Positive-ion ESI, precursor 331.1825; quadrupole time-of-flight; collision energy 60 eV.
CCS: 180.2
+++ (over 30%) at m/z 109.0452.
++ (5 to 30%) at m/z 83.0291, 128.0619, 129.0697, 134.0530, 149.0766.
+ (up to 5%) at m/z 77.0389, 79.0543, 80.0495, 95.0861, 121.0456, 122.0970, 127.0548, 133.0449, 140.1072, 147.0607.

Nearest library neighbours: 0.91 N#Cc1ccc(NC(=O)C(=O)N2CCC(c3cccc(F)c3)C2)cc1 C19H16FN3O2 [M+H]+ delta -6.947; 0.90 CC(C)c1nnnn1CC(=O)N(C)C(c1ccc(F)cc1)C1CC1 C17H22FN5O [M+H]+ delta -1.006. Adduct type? [M+H]+. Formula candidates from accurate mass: C10H25F2N6O2P (+2.3 ppm), C19H23FN2O2 (+2.6 ppm), C9H21F3N8O2 (+3.8 ppm), C12H20F2N8O (+7.3 ppm), C10H27ClN6O4 (-9.1 ppm); 39 CHNOPSFCl formulas within 10 ppm. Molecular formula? C19H23FN2O2. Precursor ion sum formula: C19H24FN2O2+. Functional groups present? urea, benzene ring, pyrrolidine, aryl fluoride. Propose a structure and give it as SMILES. C12CCC(O1)C1CN(C(=O)NC(c3ccc(F)cc3)C3CC3)CC21.
